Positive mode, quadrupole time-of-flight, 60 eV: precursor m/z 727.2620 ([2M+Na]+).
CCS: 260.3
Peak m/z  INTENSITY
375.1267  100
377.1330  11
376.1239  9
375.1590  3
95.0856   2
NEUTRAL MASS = 352.1358
FORMULA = C19H20N4OS
SMILES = Cc1c(C(=O)Nc2ccccc2N2CCc3sccc3C2)cnn1C
NAME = 1,5-dimethyl-N-(2-{4H,5H,6H,7H-thieno[3,2-c]pyridin-5-yl}phenyl)-1H-pyrazole-4-carboxamide
